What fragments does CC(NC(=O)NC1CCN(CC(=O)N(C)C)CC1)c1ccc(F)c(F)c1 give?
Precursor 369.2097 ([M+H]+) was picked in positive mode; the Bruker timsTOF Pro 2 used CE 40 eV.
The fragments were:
strong (>30%): 139.0876
medium (5-30%): 212.1402 [C10H18N3O2+] 96.0818 [C6H10N+] 70.0662 [C4H8N+] 141.0520 [C8H7F2+] 113.1082 [C6H13N2+]
weak (<5%): 169.1347 [C9H17N2O+]
